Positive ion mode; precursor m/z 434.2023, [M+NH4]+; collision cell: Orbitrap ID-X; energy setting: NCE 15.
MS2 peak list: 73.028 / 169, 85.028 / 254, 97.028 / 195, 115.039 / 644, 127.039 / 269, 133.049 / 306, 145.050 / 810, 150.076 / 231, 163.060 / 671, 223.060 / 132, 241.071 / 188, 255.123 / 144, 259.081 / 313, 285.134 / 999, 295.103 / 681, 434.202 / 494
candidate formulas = C19H19F3N8 (0.0 ppm), C19H28O10 (+0.5 ppm), C17H30F2O7S (+1.1 ppm), C12H25FN6O9 (+4.3 ppm); 73 CHNOPSFCl formulas within 5 ppm
formula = C19H28O10
fragments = 295.103 C11H19O9+, 285.134 C14H21O6+, 259.081 C11H15O7+, 163.060 C6H11O5+, 145.050 C6H9O4+, 133.049 C5H9O4+, 127.039 C6H7O3+, 115.039 C5H7O3+
rdbe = 6
smiles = OCC1OC(OCCc2ccccc2)C(OC2OCC(O)C(O)C2O)C(O)C1O
